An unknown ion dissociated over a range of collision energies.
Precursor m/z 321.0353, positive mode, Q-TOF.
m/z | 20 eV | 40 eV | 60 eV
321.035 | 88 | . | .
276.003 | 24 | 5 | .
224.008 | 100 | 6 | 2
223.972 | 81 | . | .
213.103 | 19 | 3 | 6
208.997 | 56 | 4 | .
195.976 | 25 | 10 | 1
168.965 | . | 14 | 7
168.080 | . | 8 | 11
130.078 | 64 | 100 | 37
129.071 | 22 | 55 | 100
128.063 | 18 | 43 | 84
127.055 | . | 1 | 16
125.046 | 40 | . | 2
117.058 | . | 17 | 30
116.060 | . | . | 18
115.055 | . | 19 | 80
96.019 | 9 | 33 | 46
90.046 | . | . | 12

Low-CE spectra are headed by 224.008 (C10H11BrN+); high-CE spectra are headed by 129.071 (C10H9+).
{"adduct": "[M+H]+", "fragments": "224.008 C10H11BrN+, 223.972 C9H7BrNO+, 208.997 C10H10Br+, 195.976 C8H7BrN+, 168.965 C7H6Br+, 130.078 C10H10+, 129.071 C10H9+, 128.063 C10H8+", "formula": "C13H13BrN4O", "smiles": "O=C(c1c[nH]nn1)N1CCCC1c1cccc(Br)c1"}
